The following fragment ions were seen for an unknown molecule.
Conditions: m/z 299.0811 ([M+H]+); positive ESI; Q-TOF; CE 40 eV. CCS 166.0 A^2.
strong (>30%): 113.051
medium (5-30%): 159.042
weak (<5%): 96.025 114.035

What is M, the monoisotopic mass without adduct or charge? 298.0729. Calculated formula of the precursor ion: C14H11F4N2O+. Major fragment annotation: 159.042 C8H6F3+, 113.051 C5H6FN2+. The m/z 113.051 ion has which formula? C5H6FN2+. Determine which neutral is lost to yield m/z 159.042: C6H5FN2O. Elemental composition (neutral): C14H10F4N2O. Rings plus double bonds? 9. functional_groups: amide, benzene ring, pyridine, trifluoromethyl, aryl fluoride. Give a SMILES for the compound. O=C(Cc1cccc(C(F)(F)F)c1)Nc1ccncc1F. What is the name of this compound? N-(3-fluoropyridin-4-yl)-2-[3-(trifluoromethyl)phenyl]acetamide.
